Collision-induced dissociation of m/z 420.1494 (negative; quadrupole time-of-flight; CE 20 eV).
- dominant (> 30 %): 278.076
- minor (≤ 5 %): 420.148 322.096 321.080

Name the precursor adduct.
[M-H]-
Monoisotopic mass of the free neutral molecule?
421.1572
Give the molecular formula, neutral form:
C22H23N5O2S
Product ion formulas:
321.080 C17H13N4OS-; 278.076 C16H12N3S-
Propose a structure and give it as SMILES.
S(CC(=O)NC(=O)NC(C)(C)C)c1nnc(-c2ccccc2)c(-c2ccccc2)n1
